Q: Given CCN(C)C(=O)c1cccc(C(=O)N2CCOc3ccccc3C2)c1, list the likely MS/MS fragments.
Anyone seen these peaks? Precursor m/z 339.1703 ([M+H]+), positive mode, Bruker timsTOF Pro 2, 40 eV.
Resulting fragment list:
105.0342 (5), 105.0706 (6), 133.0292 (61), 134.0973 (3), 146.0610 (4), 147.0688 (8), 162.0921 (12), 174.0558 (14), 190.0871 (100), 233.1297 (24)
Ion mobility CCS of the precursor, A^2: 178.2
